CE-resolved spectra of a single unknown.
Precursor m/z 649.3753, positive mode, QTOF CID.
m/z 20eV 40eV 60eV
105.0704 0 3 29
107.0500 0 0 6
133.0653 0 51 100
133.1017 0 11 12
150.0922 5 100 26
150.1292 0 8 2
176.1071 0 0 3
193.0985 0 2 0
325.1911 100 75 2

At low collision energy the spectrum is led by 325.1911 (C20H25N2O2+); at high energy, 133.0653 (C9H9O+) takes over.
Which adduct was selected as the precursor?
[2M+H]+
Top-ranked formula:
C20H24N2O2
Assigned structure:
Cc1ccccc1CC(C)NC(=O)NCC1COc2ccccc21
